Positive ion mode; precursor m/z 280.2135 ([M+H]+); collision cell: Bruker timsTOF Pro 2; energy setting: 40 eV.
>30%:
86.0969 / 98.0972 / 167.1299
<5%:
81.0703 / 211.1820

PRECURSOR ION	C14H26N5O+
FORMULA	C14H25N5O
SMILES	CC(C)(C)C(N)C(=O)N1CCCC(Cn2cncn2)C1
NAME	(2S)-2-amino-3,3-dimethyl-1-{3-[(1H-1,2,4-triazol-1-yl)methyl]piperidin-1-yl}butan-1-one
